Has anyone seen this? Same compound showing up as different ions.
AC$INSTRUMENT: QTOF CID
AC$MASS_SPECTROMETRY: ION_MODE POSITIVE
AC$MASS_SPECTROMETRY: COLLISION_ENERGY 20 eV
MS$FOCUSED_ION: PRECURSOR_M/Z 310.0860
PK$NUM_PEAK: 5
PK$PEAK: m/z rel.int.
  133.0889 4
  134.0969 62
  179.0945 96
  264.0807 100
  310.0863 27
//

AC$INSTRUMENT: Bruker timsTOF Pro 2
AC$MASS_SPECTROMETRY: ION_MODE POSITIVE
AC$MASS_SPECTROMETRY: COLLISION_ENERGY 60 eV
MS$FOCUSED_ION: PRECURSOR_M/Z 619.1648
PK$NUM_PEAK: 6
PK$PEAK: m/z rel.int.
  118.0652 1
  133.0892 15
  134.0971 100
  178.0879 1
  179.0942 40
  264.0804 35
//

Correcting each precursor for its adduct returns 309.0787 from 310.0860 as [M+H]+, 309.0788 from 619.1648 as [2M+H]+.
- Best-fit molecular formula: C13H15N3O4S
- Exercise: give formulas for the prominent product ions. from the [M+H]+ precursor, 264.0807 C12H14N3O2S+; 179.0945 C10H13NO2+; 134.0969 C9H12N+; 133.0889 C9H11N+
- Molecular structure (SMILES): CC(C)(C(=O)O)c1ccc(NS(=O)(=O)c2cnc[nH]2)cc1
